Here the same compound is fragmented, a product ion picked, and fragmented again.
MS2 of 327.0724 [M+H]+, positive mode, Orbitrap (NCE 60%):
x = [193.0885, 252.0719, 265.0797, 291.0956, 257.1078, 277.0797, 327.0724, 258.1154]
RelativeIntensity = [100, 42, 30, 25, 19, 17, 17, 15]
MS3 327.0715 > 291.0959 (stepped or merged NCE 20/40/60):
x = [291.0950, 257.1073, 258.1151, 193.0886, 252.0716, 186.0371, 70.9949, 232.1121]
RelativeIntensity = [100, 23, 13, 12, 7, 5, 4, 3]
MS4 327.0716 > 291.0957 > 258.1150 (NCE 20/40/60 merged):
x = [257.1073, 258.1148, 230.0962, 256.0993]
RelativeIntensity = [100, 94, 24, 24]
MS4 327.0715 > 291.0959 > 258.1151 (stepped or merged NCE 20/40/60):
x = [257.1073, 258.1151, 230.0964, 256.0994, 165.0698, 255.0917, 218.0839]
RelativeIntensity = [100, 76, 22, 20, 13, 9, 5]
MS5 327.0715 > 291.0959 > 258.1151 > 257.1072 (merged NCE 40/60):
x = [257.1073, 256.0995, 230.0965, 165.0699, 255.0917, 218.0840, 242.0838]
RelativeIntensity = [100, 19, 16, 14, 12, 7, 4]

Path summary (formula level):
C18H16ClN2S+ -(ClH)-> C18H15N2S+ -(HS)-> C18H14N2+ -(H)-> C18H13N2+
Q: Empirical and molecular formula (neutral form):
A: C18H15ClN2S
Q: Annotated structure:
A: ClC1CSc2nc(-c3ccccc3)c(-c3ccccc3)n2C1
Q: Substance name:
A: 6-Chloro-2,3-diphenyl-6,7-dihydro-5H-imidazo[2,1-b][1,3]thiazine
